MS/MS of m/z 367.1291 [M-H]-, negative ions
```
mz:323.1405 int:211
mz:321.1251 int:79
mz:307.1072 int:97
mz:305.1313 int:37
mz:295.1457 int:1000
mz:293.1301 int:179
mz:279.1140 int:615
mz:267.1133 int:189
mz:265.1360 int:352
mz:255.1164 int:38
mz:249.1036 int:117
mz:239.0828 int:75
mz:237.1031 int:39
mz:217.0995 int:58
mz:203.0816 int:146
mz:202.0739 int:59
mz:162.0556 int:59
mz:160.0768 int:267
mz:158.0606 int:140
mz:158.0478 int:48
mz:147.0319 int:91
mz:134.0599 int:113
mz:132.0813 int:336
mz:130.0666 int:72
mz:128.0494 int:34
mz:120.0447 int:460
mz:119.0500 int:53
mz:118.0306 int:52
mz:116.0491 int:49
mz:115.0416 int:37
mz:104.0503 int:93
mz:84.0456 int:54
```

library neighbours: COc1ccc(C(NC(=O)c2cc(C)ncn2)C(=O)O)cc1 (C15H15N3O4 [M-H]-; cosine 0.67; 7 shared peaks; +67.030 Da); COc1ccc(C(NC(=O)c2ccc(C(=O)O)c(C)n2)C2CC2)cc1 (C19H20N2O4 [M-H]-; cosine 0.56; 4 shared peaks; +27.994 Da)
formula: C20H20N2O5
fragments: 323.1405 C19H19N2O3-; 295.1457 C18H19N2O2-; 279.1140 C17H15N2O2-; 267.1133 C16H15N2O2-; 265.1360 C17H17N2O-; 160.0768 C10H10NO-; 132.0813 C9H10N-; 120.0447 C7H6NO-
smiles: COc1ccc(CNC(=O)c2cccc(N3CCCC3=O)c2)cc1C(=O)O
instrument: Bruker timsTOF Pro 2
collision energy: 40 eV
ccs: 188.1
